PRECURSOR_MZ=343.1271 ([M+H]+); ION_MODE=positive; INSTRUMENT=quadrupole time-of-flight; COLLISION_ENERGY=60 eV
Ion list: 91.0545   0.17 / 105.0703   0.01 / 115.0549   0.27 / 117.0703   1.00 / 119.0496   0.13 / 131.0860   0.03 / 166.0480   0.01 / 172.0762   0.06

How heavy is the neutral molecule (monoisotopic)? 342.1191. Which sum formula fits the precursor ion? C16H18F3N2O3+. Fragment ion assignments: 172.0762 C11H10NO+, 91.0545 C7H7+. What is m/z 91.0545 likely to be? C7H7+. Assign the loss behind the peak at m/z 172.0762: C5H8F3NO2. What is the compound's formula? C16H17F3N2O3. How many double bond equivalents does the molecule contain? 8. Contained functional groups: amide, alcohol, benzene ring, trifluoromethyl. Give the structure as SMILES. FC(F)(F)C(O)CNC(=O)CCc1ncc(-c2ccc(C)cc2)o1.
